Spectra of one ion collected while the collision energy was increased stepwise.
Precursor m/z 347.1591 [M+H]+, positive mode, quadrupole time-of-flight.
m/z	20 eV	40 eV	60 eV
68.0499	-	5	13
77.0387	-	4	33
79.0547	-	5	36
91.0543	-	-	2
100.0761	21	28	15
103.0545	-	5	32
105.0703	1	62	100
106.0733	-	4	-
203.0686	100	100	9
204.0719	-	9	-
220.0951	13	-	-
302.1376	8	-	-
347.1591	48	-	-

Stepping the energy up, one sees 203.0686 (C10H10F3O+) lose its lead to 105.0703 (C8H9+).
{"fragments": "220.0951 C10H13F3NO+, 203.0686 C10H10F3O+, 105.0703 C8H9+, 103.0545 C8H7+, 100.0761 C5H10NO+, 79.0547 C6H7+, 77.0387 C6H5+, 68.0499 C4H6N+", "formula": "C16H21F3N2O3", "smiles": "COC1CNC(C(=O)NCc2ccc(C)cc2OCC(F)(F)F)C1"}
